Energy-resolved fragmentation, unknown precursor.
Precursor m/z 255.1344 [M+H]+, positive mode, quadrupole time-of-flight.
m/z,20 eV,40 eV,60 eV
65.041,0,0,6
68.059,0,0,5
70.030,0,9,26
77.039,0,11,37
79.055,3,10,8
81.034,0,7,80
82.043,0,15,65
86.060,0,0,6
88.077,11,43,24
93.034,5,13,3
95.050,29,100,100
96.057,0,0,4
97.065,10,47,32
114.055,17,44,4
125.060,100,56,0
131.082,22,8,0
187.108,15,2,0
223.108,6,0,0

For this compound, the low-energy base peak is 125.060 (C7H9O2+) and the high-energy base peak is 95.050 (C6H7O+).
Fragments	187.108 C8H15N2O3+, 131.082 C5H11N2O2+, 125.060 C7H9O2+, 114.055 C5H8NO2+, 97.065 C6H9O+, 95.050 C6H7O+, 93.034 C6H5O+, 88.077 C4H10NO+
Formula	C12H18N2O4
Smiles	O1CCN(C(=O)NC(COC)c2ccco2)CC1
Name	N-[1-(furan-2-yl)-2-methoxyethyl]morpholine-4-carboxamide
